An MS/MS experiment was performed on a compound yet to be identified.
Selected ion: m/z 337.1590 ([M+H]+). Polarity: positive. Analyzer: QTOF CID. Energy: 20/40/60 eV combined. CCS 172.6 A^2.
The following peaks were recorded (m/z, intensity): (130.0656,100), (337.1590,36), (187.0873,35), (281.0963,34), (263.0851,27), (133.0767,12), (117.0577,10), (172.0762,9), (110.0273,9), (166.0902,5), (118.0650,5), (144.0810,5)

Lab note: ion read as [M+H]+, so M = 337.1590 - 1.0073 = 336.1517 Da.
50 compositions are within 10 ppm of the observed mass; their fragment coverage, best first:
C15H18F2N6O +2.1 ppm, 100%
C17H24N2O3S +2.9 ppm, 100%
C17H22ClFN4 +0.1 ppm, 86%
Both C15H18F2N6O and C17H24N2O3S rationalize the MS/MS pattern to the same extent, and the correct formula is C17H24N2O3S (+2.9 ppm, RDBE 7).
Peak-by-peak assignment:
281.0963 C13H17N2O3S+, loss of butene (C4H8)
263.0851 C13H15N2O2S+, loss of C4H10O
187.0873 C11H11N2O+, loss of C6H14O2S
172.0762 C11H10NO+, loss of C6H15NO2S
166.0902 C6H16NO2S+, loss of C11H9NO
130.0656 C9H8N+, loss of C8H17NO3S
118.0650 C8H8N+, loss of C9H17NO3S
117.0577 C8H7N+, loss of C9H18NO3S
110.0273 C2H8NO2S+, loss of C15H17NO
Candidate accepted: CC(C)(C)S(=O)(=O)CCNC(=O)CCn1ccc2ccccc21, C17H24N2O3S.
